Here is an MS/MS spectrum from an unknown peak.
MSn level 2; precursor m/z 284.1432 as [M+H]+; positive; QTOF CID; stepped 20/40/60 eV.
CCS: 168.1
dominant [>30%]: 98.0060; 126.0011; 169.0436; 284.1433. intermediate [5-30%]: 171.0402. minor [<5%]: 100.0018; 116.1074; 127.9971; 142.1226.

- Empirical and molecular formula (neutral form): C13H21N3O2S
- What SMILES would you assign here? O=C(NCCN1CC(C)OC(C)C1)c1cnc(C)s1
